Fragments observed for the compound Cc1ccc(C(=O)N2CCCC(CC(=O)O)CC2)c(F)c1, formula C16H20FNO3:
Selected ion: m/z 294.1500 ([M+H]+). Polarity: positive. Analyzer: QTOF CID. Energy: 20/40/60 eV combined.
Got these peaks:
Dominant (above 30% of base peak): 137.040
Intermediate (5-30%): 83.030 / 109.046 / 294.151
Minor (below 5%): 276.140
